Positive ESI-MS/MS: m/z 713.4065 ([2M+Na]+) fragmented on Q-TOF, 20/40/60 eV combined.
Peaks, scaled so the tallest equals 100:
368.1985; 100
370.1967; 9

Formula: C16H31N3O3S
